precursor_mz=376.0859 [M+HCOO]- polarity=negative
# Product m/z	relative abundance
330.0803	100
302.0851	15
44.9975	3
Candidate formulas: C17H17NO4S (-0.4 ppm), C11H23Cl2N3O2S (-3.3 ppm), C14H18FNO5S (-3.9 ppm); 35 CHNOPSFCl formulas within 5 ppm. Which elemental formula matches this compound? C17H17NO4S. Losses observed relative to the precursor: CH2O2 (formic acid from the adduct) to 330.0803. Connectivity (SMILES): CCC(=O)Nc1cc(C(=O)OCC(=O)c2cccs2)ccc1C. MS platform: Orbitrap ID-X. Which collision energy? NCE 15%.
